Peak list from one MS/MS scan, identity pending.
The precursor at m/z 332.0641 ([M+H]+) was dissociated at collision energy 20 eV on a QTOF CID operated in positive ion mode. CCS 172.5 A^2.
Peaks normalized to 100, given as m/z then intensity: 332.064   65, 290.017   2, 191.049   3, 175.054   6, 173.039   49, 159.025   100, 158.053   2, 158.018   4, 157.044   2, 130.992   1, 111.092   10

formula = C13H15ClFN3O2S
smiles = CC(C)n1cnc(S(=O)(=O)N(C)c2ccc(F)c(Cl)c2)c1
name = N-(3-chloro-4-fluorophenyl)-N-methyl-1-(propan-2-yl)-1H-imidazole-4-sulfonamide
